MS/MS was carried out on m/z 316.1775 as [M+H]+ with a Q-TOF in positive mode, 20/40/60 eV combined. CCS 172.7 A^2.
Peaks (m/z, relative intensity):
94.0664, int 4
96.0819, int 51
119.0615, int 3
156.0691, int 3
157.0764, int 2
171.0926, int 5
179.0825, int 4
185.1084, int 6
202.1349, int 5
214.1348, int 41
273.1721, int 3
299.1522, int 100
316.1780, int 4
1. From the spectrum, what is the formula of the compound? C16H21N5O2
2. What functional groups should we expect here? amide, tertiary amine, urea, benzene ring, piperidine, imidazole
3. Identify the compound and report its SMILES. NC(=O)NC(=O)CCN1CCC(c2nc3ccccc3[nH]2)CC1
4. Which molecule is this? {3-[4-(1H-1,3-benzodiazol-2-yl)piperidin-1-yl]propanoyl}urea
